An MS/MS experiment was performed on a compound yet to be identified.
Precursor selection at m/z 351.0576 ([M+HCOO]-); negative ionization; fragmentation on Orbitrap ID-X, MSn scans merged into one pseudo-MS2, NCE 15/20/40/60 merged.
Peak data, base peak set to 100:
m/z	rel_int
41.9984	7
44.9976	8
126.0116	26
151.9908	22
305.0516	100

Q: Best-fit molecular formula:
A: C15H15ClN2OS
Q: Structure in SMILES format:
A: O=C(Nc1cccc(Cl)c1)N1CCC(c2ccsc2)C1
